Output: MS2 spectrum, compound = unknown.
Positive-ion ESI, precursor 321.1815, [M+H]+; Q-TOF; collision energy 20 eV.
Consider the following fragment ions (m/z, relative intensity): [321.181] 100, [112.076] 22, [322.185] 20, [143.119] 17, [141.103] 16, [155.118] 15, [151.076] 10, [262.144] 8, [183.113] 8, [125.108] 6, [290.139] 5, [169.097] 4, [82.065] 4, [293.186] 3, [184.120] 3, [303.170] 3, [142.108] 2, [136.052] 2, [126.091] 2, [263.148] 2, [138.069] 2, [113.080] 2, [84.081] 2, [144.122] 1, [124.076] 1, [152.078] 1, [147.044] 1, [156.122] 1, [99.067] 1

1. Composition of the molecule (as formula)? C17H24N2O4
2. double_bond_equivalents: 7
3. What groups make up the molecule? amide; methoxy; benzene ring; piperidine
4. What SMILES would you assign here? CNC(=O)C1CCN(C(=O)COc2ccc(C)cc2OC)CC1
